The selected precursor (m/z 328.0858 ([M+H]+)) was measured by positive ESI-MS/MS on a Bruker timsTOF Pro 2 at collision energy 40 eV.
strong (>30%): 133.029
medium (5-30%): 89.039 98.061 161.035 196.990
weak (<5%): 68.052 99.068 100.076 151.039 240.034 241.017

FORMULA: C14H17NO6S
SMILES: C1CN(S(=O)(=O)c2ccc3c(c2)C(=O)OC3)CC(COC)O1
